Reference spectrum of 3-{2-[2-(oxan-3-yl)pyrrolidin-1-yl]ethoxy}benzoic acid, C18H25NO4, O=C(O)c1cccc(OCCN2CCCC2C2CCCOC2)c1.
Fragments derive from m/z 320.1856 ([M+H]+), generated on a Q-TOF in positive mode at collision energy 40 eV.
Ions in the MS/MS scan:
tall (>30%): 176.0715 [C10H10NO2+] 208.0973 [C11H14NO3+] 234.1133 [C13H16NO3+] | medium (5-30%): 93.0703 [C7H9+] 110.0971 [C7H12N+] 121.0652 [C8H9O+] 194.0818 [C10H12NO3+] 320.1864 [C18H26NO4+]
